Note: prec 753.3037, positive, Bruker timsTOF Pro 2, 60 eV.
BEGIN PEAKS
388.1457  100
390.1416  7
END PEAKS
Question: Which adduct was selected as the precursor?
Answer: [2M+Na]+
Question: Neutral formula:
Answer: C21H23N3OS
Question: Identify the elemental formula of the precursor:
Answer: C42H46N6NaO2S2+
Question: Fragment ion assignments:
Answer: 388.1457 C21H23N3NaOS+
